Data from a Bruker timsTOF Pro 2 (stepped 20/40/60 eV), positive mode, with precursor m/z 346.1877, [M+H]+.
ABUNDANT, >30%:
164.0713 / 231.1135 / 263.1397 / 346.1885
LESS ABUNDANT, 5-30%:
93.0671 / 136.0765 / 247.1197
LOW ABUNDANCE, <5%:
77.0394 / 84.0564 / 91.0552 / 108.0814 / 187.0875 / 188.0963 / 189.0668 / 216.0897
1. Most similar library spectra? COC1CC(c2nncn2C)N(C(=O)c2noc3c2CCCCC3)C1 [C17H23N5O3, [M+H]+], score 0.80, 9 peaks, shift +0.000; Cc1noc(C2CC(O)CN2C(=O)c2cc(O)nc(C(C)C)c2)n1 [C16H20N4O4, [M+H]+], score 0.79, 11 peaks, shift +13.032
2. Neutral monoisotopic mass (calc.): 345.1801
3. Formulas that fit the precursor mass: C17H23N5O3 (+1.0 ppm), C15H25F2N5S (+1.6 ppm), C12H23F4N5O2 (+4.7 ppm), C12H21F2N9O (-9.5 ppm); 36 CHNOPSFCl formulas within 10 ppm
4. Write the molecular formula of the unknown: C17H23N5O3
5. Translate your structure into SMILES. COC1CC(c2nncn2C)N(C(=O)c2cc(O)nc(C(C)C)c2)C1
